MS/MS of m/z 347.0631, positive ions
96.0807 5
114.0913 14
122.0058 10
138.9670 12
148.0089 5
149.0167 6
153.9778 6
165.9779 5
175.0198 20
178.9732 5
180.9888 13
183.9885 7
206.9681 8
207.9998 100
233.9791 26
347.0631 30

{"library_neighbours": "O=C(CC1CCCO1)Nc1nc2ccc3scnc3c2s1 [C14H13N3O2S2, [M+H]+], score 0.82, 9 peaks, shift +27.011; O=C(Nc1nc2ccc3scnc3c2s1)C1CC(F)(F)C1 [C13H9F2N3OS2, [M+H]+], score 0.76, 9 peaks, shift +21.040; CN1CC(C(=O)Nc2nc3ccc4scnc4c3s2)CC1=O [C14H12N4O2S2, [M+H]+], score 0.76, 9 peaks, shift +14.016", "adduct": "[M+H]+", "formula": "C15H14N4O2S2", "fragments": "233.9791 C9H4N3OS2+, 207.9998 C8H6N3S2+, 114.0913 C6H12NO+", "smiles": "c12ccc3scnc3c1sc(NC(=O)NC1CCOC1C=C)n2", "instrument": "Orbitrap ID-X, MSn scans merged into one pseudo-MS2", "collision_energy": "merged NCE 15/20/30/40/60"}
